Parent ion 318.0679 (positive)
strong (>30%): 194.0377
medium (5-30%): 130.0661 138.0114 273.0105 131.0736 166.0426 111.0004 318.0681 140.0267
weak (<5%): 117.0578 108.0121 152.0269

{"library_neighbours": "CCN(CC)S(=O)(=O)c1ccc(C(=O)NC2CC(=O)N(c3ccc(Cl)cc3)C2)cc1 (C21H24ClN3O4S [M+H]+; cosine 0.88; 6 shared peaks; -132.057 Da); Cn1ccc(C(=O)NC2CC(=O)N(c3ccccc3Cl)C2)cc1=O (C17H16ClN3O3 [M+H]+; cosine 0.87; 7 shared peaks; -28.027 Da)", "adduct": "[M+H]+", "candidate_formulas": "C12H16ClN3O3S (+1.7 ppm), C7H17Cl2N7OS (+4.4 ppm), C13H8F5N3O (+5.9 ppm); 67 CHNOPSFCl formulas within 10 ppm", "formula": "C12H16ClN3O3S", "fragments": "273.0105 C10H10ClN2O3S+; 140.0267 C7H7ClN+; 131.0736 C9H9N+; 130.0661 C9H8N+", "neutral_losses": "C2H7N (dimethylamine or ethylamine) to 273.0105", "smiles": "CN(C)S(=O)(=O)NC1CC(=O)N(c2ccccc2Cl)C1", "instrument": "Bruker timsTOF Pro 2", "collision_energy": "stepped 20/40/60 eV", "ccs": "162.9"}
